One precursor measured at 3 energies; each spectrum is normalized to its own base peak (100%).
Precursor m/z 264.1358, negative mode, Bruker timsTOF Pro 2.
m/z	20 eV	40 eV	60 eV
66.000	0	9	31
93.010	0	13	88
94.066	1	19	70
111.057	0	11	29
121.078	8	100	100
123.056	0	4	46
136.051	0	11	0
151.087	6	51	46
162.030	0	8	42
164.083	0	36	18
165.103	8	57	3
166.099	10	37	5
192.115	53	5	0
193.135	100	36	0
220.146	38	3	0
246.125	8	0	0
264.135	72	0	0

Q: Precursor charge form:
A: [M-H]-
Q: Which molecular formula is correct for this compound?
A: C13H19N3O3
Q: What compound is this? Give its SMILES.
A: CCN(C(=O)c1cnn(CC2CC2)c1)C(C)C(=O)O
